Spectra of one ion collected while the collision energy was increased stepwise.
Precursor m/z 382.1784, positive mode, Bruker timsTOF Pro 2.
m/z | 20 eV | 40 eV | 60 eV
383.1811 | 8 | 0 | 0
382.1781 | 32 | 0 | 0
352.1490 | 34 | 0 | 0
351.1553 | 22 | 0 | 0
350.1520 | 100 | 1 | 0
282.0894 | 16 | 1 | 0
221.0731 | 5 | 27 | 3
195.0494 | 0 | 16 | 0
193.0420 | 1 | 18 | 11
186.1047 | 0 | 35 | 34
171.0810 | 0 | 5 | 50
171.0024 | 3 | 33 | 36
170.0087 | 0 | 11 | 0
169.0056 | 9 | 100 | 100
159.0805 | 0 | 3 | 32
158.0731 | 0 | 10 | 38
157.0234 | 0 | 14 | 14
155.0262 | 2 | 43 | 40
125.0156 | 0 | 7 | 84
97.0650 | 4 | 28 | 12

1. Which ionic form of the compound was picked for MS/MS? [M+H]+
2. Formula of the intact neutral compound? C20H28ClNO4
3. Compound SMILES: O(C)c1ccc(Cl)cc1C1(CNC(=O)CC2(OC)CCC2)CCOCC1
